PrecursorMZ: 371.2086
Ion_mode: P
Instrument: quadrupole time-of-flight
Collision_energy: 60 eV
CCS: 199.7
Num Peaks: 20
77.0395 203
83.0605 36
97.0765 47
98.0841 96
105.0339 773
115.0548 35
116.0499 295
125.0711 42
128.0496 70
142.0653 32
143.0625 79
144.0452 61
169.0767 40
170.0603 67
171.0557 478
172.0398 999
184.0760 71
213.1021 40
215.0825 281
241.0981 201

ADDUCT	[M+H]+
FORMULA	C20H26N4O3
SMILES	CCN(CC)C(=O)CN1CCN(C(=O)c2cc(-c3ccccc3)on2)CC1
NAME	N,N-diethyl-2-[4-(5-phenyl-1,2-oxazole-3-carbonyl)piperazin-1-yl]acetamide
